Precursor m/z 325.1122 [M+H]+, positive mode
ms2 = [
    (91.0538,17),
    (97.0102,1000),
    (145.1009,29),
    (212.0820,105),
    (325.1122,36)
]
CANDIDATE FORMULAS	C9H18ClFN8S (+0.5 ppm), C17H16N4OS (+1.4 ppm), C14H14F6N2 (-3.7 ppm); 30 CHNOPSFCl formulas within 5 ppm
FORMULA	C17H16N4OS
SMILES	O=C(NCc1cccs1)NCc1cccnc1-c1cccnc1
INSTRUMENT	Orbitrap ID-X
COLLISION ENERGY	NCE 30
